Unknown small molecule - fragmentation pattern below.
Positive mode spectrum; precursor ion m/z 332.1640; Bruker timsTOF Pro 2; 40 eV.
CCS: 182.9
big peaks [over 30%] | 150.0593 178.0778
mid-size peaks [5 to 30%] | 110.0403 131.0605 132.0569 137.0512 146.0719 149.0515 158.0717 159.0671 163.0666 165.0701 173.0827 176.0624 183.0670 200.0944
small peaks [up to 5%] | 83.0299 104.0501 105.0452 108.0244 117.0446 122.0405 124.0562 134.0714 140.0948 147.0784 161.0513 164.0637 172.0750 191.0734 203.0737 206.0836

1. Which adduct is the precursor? [M+H]+
2. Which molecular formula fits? C15H18FN7O
3. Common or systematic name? N-[(5-butyl-1,2,4-oxadiazol-3-yl)methyl]-4-fluoro-3-(5-methyl-1H-1,2,3,4-tetrazol-1-yl)aniline
4. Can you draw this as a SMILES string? CCCCc1nc(CNc2ccc(F)c(-n3nnnc3C)c2)no1
